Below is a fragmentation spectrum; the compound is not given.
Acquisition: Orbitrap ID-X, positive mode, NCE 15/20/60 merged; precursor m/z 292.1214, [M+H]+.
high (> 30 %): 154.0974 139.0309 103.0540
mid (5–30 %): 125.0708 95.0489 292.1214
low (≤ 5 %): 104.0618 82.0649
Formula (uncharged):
C15H18ClN3O
What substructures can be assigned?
tertiary amine; benzene ring; pyrazole; aryl chloride
Any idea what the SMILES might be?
CC(c1ccc(Cl)cc1)N1CCc2c(n(C)[nH]c2=O)C1
